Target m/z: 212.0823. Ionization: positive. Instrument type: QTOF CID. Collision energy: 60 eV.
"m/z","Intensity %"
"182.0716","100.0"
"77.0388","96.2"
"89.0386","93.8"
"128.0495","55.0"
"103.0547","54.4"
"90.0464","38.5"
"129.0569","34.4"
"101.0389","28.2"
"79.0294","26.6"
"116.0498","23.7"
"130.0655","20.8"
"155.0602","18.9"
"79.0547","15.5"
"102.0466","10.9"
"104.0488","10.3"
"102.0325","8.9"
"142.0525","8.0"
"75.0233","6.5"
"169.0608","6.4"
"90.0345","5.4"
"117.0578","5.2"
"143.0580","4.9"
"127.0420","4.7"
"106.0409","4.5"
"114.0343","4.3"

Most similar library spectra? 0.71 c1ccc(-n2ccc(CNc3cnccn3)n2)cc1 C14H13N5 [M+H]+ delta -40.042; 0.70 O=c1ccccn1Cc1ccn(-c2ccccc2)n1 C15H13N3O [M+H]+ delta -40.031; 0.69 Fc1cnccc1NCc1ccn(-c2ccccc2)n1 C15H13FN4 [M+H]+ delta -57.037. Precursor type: [M+H-CH3OH]+. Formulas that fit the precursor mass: C13H13N3O2 (+1.9 ppm), C10H17ClF3N (+4.4 ppm), C11H18NO3P (-4.9 ppm), C12H18ClNO2 (-5.6 ppm), C8H19FNO4P (-9.6 ppm); 13 CHNOPSFCl formulas within 10 ppm. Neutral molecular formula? C13H13N3O2. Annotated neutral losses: CH2O (formaldehyde) to 182.0716. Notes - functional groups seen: amide, methoxy, benzene ring. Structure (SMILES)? c1cccc(C(OC)C(=O)Nc2cnccn2)c1. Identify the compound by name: 2-methoxy-2-phenyl-N-(pyrazin-2-yl)acetamide.
